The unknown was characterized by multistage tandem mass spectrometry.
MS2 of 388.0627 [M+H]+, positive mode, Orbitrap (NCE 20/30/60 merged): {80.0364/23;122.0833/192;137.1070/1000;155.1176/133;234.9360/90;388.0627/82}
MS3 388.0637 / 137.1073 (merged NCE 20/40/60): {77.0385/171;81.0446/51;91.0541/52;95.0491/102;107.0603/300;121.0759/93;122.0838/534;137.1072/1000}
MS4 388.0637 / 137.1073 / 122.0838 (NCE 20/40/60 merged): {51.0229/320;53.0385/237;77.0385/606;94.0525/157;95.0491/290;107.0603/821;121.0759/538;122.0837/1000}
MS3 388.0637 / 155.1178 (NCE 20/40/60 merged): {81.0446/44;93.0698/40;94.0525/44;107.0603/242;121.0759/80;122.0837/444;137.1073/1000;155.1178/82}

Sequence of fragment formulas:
C13H19IN5O+, minus C5H6IN3O gives C8H13N2+, minus CH3 gives C7H10N2+
What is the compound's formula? C13H18IN5O
2D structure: CC(C)(C)c1cc(CNC(=O)c2c(I)cnn2C)[nH]n1
What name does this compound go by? N-[(5-tert-butyl-1H-pyrazol-3-yl)methyl]-4-iodo-1-methyl-1H-pyrazole-5-carboxamide
